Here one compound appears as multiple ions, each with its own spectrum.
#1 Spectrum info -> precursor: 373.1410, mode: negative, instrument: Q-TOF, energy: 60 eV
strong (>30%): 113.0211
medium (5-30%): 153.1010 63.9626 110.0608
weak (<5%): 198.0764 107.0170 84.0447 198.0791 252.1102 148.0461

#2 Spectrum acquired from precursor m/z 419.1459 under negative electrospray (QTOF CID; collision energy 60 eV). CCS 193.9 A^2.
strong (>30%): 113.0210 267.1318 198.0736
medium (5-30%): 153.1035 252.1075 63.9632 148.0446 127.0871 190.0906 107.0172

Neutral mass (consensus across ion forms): 374.1483 from 373.1410 as [M-H]-; 374.1477 from 419.1459 as [M+HCOO]-
FORMULA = C17H24F2N2O3S
FRAGMENTS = from the [M+HCOO]- precursor, 267.1318 C14H17F2N2O-, 198.0736 C10H10F2NO-, 153.1035 C8H13N2O-, 113.0210 C6H3F2-, 63.9632 O2S-
SMILES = CCCS(=O)(=O)N1CCCC(C(=O)NC(C)c2ccc(F)c(F)c2)C1
